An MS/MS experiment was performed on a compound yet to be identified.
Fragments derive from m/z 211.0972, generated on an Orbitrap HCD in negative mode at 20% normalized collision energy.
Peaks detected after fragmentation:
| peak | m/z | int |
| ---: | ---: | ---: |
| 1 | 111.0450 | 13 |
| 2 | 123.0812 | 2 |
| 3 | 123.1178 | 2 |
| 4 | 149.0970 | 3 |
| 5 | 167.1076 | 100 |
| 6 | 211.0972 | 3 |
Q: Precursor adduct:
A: [M-H]-
Q: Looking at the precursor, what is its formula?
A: C11H15O4-
Q: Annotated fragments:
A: 167.1076 C10H15O2-, 149.0970 C10H13O-, 111.0450 C6H7O2-
Q: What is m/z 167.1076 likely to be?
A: C10H15O2-
Q: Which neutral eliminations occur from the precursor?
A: CO2 (carbon dioxide) to 167.1076
Q: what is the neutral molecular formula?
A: C11H16O4
Q: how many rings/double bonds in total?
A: 4
Q: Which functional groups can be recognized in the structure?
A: carboxylic acid
Q: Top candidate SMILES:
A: OC(=O)C=C(C)C=C(C)CC(C)C(=O)O
